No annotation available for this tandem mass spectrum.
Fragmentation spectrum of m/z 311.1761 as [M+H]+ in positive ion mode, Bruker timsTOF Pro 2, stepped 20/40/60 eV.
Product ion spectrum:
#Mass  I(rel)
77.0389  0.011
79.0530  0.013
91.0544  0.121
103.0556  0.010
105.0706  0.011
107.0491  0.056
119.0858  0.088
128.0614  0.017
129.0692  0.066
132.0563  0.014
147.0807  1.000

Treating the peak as [M+H]+ leaves a neutral of 311.1761 - 1.0073 = 310.1688 Da.
Considering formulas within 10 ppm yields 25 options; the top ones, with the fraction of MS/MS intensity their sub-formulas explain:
C16H23FN2O3 -1.4 ppm, 99%
C19H22N2O2 +2.2 ppm, 98%
C17H27O3P -3.1 ppm, 98%
C12H19FN8O +7.2 ppm, 99%
The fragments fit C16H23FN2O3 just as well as C19H22N2O2, but the true formula is C19H22N2O2 (+2.2 ppm, RDBE 10).
Product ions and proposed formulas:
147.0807 C10H11O+, loss of C9H12N2O
129.0692 C10H9+, loss of C9H14N2O2
119.0858 C9H11+, loss of C10H12N2O2
107.0491 C7H7O+, loss of C12H16N2O; hydroxybenzyl
91.0544 C7H7+, loss of C12H16N2O2; benzyl/tropylium
Which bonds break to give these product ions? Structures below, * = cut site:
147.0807 *Cc1ccc(OCC=C)cc1
In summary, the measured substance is C=CCOc1ccc(CN(C)C(C(N)=O)c2ccccc2)cc1, of composition C19H22N2O2.
